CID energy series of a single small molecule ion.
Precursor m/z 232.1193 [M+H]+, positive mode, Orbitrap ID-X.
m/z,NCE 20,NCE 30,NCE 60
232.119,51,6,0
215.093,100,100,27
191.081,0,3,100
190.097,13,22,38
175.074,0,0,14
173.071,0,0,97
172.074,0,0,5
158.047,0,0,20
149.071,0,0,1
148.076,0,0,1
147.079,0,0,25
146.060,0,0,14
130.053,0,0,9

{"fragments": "215.093 C11H11N4O+, 173.071 C10H9N2O+, 158.047 C9H6N2O+", "formula": "C11H13N5O", "class": "Benzodiazines", "name": "MPO-IN-28", "smiles": "c1(OC)ccc2c(C)nc(N=C(N)N)nc2c1"}
